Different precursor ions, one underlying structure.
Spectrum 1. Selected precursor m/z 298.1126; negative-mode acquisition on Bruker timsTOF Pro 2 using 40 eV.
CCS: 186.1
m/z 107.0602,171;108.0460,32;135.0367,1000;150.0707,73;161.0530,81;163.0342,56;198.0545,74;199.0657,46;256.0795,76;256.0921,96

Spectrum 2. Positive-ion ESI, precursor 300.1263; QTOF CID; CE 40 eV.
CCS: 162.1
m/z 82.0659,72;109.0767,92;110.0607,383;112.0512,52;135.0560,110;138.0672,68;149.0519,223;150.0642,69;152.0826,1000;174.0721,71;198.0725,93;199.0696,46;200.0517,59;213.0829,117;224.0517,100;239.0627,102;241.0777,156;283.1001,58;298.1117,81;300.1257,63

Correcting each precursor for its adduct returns 299.1199 from 298.1126 as [M-H]-; 299.1190 from 300.1263 as [M+H]+.
formula: C15H14FN5O
fragments: from the [M+H]+ precursor, 241.0777 C14H10FN2O+; 239.0627 C14H8FN2O+; 152.0826 C7H10N3O+; 149.0519 C8H6FN2+; 135.0560 C7H7N2O+
smiles: N#Cc1c(F)cccc1N1CCC(c2cc(O)nc(N)n2)C1
